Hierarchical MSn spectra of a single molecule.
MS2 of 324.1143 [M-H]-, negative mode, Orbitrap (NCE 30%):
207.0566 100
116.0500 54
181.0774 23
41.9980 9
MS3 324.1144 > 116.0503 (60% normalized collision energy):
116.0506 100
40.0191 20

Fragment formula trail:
C18H15FN3O2- -(C10H9FN2O2)-> C8H6N-
Q: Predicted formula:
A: C18H16FN3O2
Q: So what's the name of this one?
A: N-(3-fluoro-4-methylphenyl)-2-[(1H-indol-3-yl)formamido]acetamide
Q: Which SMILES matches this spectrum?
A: c1[nH]c2ccccc2c1C(=O)NCC(=O)Nc1ccc(C)c(F)c1
